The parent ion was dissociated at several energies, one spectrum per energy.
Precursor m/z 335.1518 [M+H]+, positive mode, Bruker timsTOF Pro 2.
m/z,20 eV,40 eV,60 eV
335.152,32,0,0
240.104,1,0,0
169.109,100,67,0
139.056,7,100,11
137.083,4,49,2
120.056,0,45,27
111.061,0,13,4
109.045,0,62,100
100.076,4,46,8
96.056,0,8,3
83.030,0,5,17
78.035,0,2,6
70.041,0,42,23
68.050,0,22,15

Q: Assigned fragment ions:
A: 139.056 C8H8FO+, 111.061 C7H8F+, 109.045 C7H6F+, 100.076 C5H10NO+, 83.030 C5H4F+, 70.041 C2H4N3+, 68.050 C4H6N+
Q: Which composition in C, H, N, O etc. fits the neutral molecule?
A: C16H19FN4O3
Q: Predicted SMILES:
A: COc1ccc(F)cc1CC(=O)N1CC(OC)CC1c1ncn[nH]1
